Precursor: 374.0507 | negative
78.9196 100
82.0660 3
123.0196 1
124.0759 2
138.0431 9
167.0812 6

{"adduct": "[M-H]-", "formula": "C17H18BrN3O2", "diagnostic_ions": "78.9196 = bromide", "smiles": "C1CCCC1(NC(=O)c1nc2ccccc2cc1Br)C(=O)NC", "instrument": "Bruker timsTOF Pro 2", "collision_energy": "60 eV", "ccs": "181.6"}
